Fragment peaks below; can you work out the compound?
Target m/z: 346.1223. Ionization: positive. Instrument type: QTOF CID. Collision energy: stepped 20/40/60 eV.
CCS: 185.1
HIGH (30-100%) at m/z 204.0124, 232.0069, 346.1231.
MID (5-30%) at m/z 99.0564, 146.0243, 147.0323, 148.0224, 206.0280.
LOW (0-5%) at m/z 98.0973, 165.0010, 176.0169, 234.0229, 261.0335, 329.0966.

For [M+H]+ the neutral molecule weighs 346.1223 - 1.0073 = 345.1150.
Candidates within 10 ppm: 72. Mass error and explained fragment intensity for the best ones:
C17H19N3O3S +0.9 ppm, 96%
C10H19N9OS2 -1.1 ppm, 91%
C12H20ClN7OS +3.4 ppm, 96%
C11H20N7O2PS +3.9 ppm, 96%
C10H16FN9O2S +5.4 ppm, 96%
Fragment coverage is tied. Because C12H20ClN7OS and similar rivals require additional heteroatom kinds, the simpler C17H19N3O3S is chosen (+0.9 ppm; RDBE 10).
Interpretation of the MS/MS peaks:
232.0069 C11H6NO3S+, loss of C6H14N2
206.0280 C10H8NO2S+, loss of C7H12N2O
204.0124 C10H6NO2S+, loss of C7H14N2O
176.0169 C9H6NOS+, loss of C8H14N2O2
148.0224 C8H6NS+, loss of C9H14N2O3
99.0564 C4H7N2O+, loss of C13H13NO2S
Product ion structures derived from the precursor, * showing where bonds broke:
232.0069 *C(=O)c1cnc(-c2ccc3c(c2)OCO3)s1
206.0280 *c1cnc(-c2ccc3c(c2)OCO3)s1
204.0124 *c1cnc(-c2ccc3c(c2)OCO3)s1
Here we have 1-[2-(1,3-dioxaindan-5-yl)-1,3-thiazole-5-carbonyl]-2-methylpiperidin-4-amine, C17H19N3O3S, whose SMILES is c1cc2c(cc1-c1ncc(C(=O)N3CCC(N)CC3C)s1)OCO2.
